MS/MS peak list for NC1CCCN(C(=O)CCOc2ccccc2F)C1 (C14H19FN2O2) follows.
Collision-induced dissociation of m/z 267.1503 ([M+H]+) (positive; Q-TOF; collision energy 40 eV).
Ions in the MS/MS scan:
167.0510	8	C9H8FO2+
155.1191	2	C8H15N2O+
138.0925	8
137.1081	5
125.0404	48	C7H6FO+
110.0613	4
97.0460	17	C6H6F+
95.0302	8	C6H4F+
84.0819	100	C5H10N+
82.0662	2	C5H8N+
77.0403	2
Collision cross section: 158.0
